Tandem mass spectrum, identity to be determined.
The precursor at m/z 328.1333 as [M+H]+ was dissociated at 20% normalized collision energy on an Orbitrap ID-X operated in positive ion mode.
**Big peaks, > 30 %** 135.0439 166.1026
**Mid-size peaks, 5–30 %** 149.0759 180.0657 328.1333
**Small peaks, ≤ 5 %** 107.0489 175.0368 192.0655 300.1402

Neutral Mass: 327.1271
Formula: C19H18FNO3
Rdbe: 11
Groups: amide; benzene ring; aryl fluoride
Smiles: O1c2ccccc2OCC1C(=O)NCC1(c2ccc(F)cc2)CC1
